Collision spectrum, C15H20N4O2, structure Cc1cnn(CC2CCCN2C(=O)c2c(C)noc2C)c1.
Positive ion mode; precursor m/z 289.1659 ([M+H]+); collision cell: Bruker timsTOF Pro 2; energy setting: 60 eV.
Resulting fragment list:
HIGH (over 30%): 82.0289 [C4H4NO+]
MID (5 to 30%): 165.1030 [C9H13N2O+]; 124.0402 [C6H6NO2+]; 84.0810 [C5H10N+]
LOW (up to 5%): 80.0497 [C5H6N+]
